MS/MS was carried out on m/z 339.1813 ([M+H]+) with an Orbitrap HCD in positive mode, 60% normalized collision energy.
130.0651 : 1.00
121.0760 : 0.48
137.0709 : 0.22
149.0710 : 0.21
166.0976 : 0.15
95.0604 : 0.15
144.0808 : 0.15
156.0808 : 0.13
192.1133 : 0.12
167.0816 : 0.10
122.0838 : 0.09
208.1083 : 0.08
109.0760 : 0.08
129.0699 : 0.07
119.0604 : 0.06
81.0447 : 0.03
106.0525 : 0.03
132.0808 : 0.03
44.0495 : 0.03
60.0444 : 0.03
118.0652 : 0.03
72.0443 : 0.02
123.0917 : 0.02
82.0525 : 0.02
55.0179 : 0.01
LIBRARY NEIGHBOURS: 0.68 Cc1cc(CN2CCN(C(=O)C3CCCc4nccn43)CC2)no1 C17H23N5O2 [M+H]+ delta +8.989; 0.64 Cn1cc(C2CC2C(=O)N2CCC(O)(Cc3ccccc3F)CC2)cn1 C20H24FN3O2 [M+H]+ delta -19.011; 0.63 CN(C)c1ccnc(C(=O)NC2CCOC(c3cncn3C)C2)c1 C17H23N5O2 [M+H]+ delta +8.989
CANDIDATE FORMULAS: C11H23F5N4O2 (-0.3 ppm), C9H20F2N10O2 (+0.4 ppm), C19H22N4O2 (-0.7 ppm), C12H19FN10O (+3.8 ppm), C16H23FN4O3 (-4.1 ppm); 19 CHNOPSFCl formulas within 5 ppm
FORMULA: C19H22N4O2
SMILES: O=C(NC(CO)Cc1c[nH]c2ccccc12)C1CCc2nccn2C1
